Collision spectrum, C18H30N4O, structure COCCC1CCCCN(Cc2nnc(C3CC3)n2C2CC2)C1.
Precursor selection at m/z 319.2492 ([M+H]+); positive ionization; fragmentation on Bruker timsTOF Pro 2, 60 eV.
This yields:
LARGE (over 30%): 170.155 [C10H20NO+], 138.128 [C9H16N+], 84.081 [C5H10N+], 110.097 [C7H12N+], 112.112 [C7H14N+], 95.086 [C7H11+], 81.070 [C6H9+], 67.054 [C5H7+], 79.054 [C6H7+] | MEDIUM (5 to 30%): 82.065 [C5H8N+], 96.081 [C6H10N+], 98.097 [C6H12N+], 70.065 [C4H8N+], 93.070 [C7H9+], 77.038 [C6H5+], 91.054 [C7H7+], 71.049 [C4H7O+], 94.065 [C6H8N+], 109.101 [C8H13+], 108.081 [C7H10N+]
